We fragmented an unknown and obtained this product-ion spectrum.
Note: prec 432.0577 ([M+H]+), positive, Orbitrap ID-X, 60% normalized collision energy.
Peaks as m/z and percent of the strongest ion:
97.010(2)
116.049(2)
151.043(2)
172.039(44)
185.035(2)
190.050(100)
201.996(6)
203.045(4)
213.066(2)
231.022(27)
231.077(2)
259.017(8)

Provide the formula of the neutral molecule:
C20H15ClFN3O3S
Contained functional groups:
amide; thioether; benzene ring; furan; pyrimidine; aryl fluoride; aryl chloride
Proposed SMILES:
CCn1c(SCC(=O)Nc2ccc(F)c(Cl)c2)nc2c(oc3ccccc32)c1=O
